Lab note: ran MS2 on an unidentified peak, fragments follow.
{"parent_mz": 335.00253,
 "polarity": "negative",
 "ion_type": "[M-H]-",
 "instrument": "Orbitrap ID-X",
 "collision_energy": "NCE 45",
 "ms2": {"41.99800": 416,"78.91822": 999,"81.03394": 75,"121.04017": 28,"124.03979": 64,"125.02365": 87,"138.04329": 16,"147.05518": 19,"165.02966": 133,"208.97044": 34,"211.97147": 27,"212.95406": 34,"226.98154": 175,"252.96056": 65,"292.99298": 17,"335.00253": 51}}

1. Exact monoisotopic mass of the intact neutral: 336.0110
2. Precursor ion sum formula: C14H12BrN2O3-
3. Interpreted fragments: 226.98154 C8H8BrN2O-, 165.02966 C7H5N2O3-, 81.03394 C5H5O-, 78.91822 Br-, 41.99800 CNO-
4. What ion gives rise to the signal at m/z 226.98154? C8H8BrN2O-
5. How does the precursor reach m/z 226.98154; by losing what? C6H4O2
6. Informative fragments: 78.91822 = bromide, 41.99800 = cyanate
7. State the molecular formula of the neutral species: C14H13BrN2O3
8. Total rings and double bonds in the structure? 9
9. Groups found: amide; benzene ring; furan; aryl bromide
10. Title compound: N'-(3-bromo-4-methylbenzoyl)-2-methyl-3-furohydrazide
11. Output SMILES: Cc1ccc(C(=O)NNC(=O)c2ccoc2C)cc1Br
